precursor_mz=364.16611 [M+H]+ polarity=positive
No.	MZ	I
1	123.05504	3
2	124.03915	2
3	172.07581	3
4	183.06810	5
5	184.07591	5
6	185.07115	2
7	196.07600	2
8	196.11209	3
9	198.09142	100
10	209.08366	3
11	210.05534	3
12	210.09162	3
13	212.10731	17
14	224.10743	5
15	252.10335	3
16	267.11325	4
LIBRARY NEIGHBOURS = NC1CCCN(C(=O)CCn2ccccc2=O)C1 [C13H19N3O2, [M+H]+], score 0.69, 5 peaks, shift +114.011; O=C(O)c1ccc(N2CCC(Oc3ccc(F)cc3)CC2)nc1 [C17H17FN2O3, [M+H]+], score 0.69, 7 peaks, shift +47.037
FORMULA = C21H21N3O3
CLASS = Organoheterocyclic compounds > Piperazinoazepines
NP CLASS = Alkaloids / Anthranilic acid alkaloids
SMILES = CC1(C)C=CN2C(=O)C3=CCCN3C(=O)C2CC12Nc1ccccc1C2=O
NAME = Austamide
MAIN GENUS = Aspergillus
INSTRUMENT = Orbitrap ID-X
COLLISION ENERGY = NCE 60%
